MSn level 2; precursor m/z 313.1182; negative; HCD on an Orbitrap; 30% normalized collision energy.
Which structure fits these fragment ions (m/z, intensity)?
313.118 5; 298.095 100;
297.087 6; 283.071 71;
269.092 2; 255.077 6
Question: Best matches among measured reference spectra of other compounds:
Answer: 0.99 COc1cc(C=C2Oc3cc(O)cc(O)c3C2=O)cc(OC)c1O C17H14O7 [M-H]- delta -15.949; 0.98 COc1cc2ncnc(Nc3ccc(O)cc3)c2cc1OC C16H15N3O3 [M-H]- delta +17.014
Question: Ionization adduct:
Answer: [M-H]-
Question: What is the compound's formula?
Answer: C17H18N2O4
Question: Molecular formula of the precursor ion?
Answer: C17H17N2O4-
Question: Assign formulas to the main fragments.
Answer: 298.095 C16H14N2O4-, 297.087 C16H13N2O4-, 283.071 C15H11N2O4-, 255.077 C14H11N2O3-
Question: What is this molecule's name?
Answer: DMCM
Question: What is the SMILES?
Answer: CCc1c(C(=O)OC)ncc2[nH]c3cc(OC)c(OC)cc3c12
